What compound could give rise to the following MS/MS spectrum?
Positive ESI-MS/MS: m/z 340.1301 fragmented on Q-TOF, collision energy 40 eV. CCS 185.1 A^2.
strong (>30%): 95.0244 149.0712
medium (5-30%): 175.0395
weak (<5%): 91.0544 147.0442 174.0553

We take [M+H]+, so the intact neutral weighs 340.1301 - 1.0073 = 339.1228 Da.
My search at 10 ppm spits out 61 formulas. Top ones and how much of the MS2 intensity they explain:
C15H18FN3O5 -0.7 ppm, 100%
C11H17N9O2S +0.7 ppm, 100%
C16H22NO5P -2.2 ppm, 100%
C17H22ClNO4 -2.7 ppm, 100%
C18H17N3O4 +2.7 ppm, 100%
Fragment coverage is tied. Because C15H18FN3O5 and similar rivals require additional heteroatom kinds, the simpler C18H17N3O4 is chosen (+2.7 ppm; RDBE 12).
Main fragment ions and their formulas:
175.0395 C10H7O3+, loss of C8H11N3O
149.0712 C8H9N2O+, loss of C10H9NO3
95.0244 C4H3N2O+, loss of C14H15NO3
Product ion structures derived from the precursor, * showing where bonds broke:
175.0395 *Cc1c(C(=O)O)oc2ccccc12
149.0712 *C(=O)c1cnn(C2CCC2)c1
95.0244 *C(=O)c1cnn(*)c1
This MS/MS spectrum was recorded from O=C(NCc1c(C(=O)O)oc2ccccc12)c1cnn(C2CCC2)c1, which has the formula C18H17N3O4.
